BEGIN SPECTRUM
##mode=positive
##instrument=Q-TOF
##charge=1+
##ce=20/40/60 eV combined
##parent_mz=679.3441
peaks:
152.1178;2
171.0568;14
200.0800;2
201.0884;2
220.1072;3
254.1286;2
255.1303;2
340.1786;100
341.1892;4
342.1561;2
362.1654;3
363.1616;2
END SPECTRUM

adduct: [2M+H]+
formula: C18H21N5O2
fragments: 340.1786 C18H22N5O2+, 171.0568 C10H7N2O+
smiles: O=C(c1ccn(-c2ccccc2)n1)N1CCC(N2CCNC2=O)CC1
